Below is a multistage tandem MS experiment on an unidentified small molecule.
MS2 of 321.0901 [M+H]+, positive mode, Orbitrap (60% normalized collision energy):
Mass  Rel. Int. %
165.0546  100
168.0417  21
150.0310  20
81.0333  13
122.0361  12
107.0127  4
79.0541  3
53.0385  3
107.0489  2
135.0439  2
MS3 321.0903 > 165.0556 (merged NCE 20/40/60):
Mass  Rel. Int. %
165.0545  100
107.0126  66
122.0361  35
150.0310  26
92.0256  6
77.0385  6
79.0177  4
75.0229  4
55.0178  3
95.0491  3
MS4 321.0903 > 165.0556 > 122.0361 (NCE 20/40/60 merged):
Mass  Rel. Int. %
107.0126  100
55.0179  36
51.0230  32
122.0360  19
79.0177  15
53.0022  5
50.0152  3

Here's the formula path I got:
C15H17N2O4S+ -(C6H8N2OS)-> C9H9O3+ -(C2H3O)-> C7H6O2+
1. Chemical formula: C15H16N2O4S
2. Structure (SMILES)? COc1cccc(OC)c1C(=O)NC(=S)NCc1ccco1
